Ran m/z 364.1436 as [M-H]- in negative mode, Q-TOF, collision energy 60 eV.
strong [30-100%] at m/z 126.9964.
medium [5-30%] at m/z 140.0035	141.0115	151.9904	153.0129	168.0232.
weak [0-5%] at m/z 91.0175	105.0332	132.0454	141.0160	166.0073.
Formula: C18H24ClN3O3
Name: N-(5-chloro-2,3-dihydro-1-benzofuran-3-yl)-N'-[3-(piperidin-4-yl)propyl]ethanediamide
Smiles: O=C(NCCCC1CCNCC1)C(=O)NC1COc2ccc(Cl)cc21
